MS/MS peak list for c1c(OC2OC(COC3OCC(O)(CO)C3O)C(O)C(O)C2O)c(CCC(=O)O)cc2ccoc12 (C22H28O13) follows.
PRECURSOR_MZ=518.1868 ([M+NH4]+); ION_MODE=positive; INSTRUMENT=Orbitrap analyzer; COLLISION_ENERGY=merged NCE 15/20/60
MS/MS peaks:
MZ = [69.033, 115.039, 133.050, 147.044, 171.045, 189.055, 207.065, 231.065]
rel_int = [21, 27, 31, 63, 19, 24, 100, 32]
annotation = ["C4H5O+", "C5H7O3+", "C5H9O4+", "C9H7O2+", "C11H7O2+", "C11H9O3+", "C11H11O4+", "C13H11O4+"]
